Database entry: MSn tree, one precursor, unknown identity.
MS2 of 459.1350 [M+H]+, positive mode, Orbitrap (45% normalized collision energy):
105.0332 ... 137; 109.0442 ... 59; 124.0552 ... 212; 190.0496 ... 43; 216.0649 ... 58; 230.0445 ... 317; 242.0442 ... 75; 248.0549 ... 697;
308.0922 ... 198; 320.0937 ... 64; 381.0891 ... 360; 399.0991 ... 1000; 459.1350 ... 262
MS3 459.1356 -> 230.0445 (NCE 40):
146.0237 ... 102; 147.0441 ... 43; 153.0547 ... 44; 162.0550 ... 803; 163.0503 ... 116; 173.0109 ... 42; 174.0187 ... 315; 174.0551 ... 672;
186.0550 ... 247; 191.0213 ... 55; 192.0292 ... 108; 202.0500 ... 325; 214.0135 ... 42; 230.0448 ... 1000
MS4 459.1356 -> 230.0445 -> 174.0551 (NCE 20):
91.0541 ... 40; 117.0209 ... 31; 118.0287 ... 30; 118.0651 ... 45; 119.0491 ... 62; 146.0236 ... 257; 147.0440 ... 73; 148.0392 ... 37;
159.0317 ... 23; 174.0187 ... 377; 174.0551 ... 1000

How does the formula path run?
C26H20FN2O5+ -(C14H12FNO)-> C12H8NO4+ -(C2O2)-> C10H8NO2+
What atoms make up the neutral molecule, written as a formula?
C26H19FN2O5
Translate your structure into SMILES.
O=C(Cn1cc(C(=O)c2ccccc2)c(=O)c2cc3c(cc21)OCCO3)Nc1ccc(F)cc1
